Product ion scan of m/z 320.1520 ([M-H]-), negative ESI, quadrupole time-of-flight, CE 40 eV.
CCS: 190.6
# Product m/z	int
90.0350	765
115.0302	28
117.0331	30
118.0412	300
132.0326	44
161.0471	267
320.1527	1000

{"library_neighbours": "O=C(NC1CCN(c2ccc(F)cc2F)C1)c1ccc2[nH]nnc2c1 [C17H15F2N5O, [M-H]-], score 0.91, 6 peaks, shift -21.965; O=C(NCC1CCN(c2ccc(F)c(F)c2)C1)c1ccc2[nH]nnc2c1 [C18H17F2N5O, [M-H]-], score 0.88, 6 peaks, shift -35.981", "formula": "C18H19N5O", "fragments": "161.0471 C7H5N4O-; 118.0412 C6H4N3-; 90.0350 C6H4N-", "groups": "amide; aniline nitrogen; benzene ring; piperidine", "smiles": "O=C(NC1CCN(c2ccccc2)CC1)c1ccc2[nH]nnc2c1"}
